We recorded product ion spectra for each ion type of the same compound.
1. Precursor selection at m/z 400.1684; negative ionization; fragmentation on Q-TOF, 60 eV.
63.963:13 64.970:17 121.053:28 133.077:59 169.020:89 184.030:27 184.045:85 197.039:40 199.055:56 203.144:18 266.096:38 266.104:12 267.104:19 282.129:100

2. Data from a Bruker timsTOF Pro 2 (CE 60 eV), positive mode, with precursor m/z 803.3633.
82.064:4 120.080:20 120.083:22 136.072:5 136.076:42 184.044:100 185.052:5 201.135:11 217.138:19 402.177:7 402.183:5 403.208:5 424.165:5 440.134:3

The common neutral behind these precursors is 401.1757 from 400.1684 as [M-H]-, 401.1780 from 803.3633 as [2M+H]+.
Empirical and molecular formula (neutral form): C21H27N3O3S. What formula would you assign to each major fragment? from the [2M+H]+ precursor, 184.044 C8H10NO2S+; 136.076 C8H10NO+; 120.080 C8H10N+; 82.064 C5H8N+. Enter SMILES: CN(C)c1ccc(S(=O)(=O)NCC2CCN(C(=O)Cc3ccccc3)C2)cc1.
